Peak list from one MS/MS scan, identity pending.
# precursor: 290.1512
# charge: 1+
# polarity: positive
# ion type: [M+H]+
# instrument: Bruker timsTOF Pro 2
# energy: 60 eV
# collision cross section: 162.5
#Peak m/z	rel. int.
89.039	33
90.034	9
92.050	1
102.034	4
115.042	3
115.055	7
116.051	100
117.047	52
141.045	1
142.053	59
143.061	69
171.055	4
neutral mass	289.1426
precursor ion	C15H20N3O3+
fragments	143.061 C9H7N2+, 142.053 C9H6N2+, 116.051 C8H6N+
formula	C15H19N3O3
rdbe	8
groups	amide, alcohol, methoxy, benzene ring, pyrazole
smiles	COCC(O)CN(C)C(=O)c1cccc(-n2cccn2)c1
